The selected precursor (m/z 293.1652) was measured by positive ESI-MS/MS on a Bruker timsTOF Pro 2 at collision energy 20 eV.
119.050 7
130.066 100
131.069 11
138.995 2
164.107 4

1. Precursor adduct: [M+H]+
2. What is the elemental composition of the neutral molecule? C19H20N2O
3. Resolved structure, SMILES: c1(C)ccccc1C(=O)N(CC)Cc1ccc2[nH]ccc2c1
